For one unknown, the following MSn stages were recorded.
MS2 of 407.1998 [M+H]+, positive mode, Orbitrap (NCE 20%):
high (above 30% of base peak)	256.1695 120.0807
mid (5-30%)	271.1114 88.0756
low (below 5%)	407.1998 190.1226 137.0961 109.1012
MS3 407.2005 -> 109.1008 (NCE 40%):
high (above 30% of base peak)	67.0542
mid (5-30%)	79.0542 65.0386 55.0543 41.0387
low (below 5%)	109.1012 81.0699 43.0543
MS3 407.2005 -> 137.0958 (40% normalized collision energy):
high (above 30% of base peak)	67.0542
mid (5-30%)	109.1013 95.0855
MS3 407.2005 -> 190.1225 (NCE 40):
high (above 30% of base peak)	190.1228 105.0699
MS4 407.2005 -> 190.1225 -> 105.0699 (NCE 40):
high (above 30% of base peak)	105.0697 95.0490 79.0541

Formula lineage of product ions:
C21H31N2O4S+ -(C13H18N2O4S)-> C8H13+
C21H31N2O4S+ -(C12H18N2O3S)-> C9H13O+
C21H31N2O4S+ -(C9H15NO3S)-> C12H16NO+ -(C4H7NO)-> C8H9+
FORMULA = C21H30N2O4S
SMILES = O=C(CC1CC2CCC1C2)NCc1ccccc1CS(=O)(=O)N1CCOCC1
